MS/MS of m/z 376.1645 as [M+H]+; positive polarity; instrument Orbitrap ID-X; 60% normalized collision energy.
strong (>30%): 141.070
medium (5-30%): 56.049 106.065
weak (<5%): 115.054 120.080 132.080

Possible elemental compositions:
C12H27F2N5O2S2 (-0.5 ppm), C12H19F2N9O3 (-1.8 ppm), C22H21N3O3 (-2.8 ppm), C14H23ClFN7O2 (-3.6 ppm), C10H18F5N9O (+4.7 ppm); 43 CHNOPSFCl formulas within 5 ppm
Identify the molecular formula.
C22H21N3O3
Unsaturation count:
14
Give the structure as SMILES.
O=C(NCc1cccc2ccccc12)NCC1CN(c2ccccc2)C(=O)O1
